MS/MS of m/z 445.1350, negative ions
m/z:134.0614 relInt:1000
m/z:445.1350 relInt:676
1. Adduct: [M-H]-
2. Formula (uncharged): C24H22N4O3S
3. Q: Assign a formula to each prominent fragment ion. 134.0614 C8H8NO-
4. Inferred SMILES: C(C)(=O)Nc1ccc(C(=O)NCc2ccc3c(c2)Sc2ncccc2C(=O)N3CC)cc1
5. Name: 4-ACETAMIDO-N-[(6-ETHYL-5-OXO-5,6-DIHYDROPYRIDO[2,3-B][1,5]BENZOTHIAZEPIN-9-YL)METHYL]BENZAMIDE
6. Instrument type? Orbitrap ID-X
7. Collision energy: NCE 45
